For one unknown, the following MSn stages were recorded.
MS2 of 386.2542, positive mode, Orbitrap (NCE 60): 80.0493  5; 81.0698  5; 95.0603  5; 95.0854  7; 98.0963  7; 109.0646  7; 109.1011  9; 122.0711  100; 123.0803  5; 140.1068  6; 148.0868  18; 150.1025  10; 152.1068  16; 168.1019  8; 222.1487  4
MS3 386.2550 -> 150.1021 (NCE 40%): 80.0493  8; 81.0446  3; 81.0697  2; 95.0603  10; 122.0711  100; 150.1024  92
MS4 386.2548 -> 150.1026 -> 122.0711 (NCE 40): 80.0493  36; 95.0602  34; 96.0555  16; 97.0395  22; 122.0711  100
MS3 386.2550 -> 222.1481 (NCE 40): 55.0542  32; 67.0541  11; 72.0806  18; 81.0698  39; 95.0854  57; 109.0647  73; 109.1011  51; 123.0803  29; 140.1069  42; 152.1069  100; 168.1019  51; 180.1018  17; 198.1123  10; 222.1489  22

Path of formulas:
C21H32N5O2+ -(C13H20N2O2)-> C8H12N3+ -(C2H4)-> C6H8N3+
C21H32N5O2+ -(C8H12N4)-> C13H20NO2+
Note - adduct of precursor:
[M+H]+
So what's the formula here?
C21H31N5O2
SMILES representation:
c1ccnc(N2CCN(CCCCN3C(=O)CC4(CCCC4)CC3=O)CC2)n1
Identity:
buspirone
